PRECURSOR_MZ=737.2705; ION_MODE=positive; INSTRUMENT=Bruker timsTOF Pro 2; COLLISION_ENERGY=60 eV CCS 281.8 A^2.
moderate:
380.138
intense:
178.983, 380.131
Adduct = [2M+Na]+
Formula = C17H24FNO4S
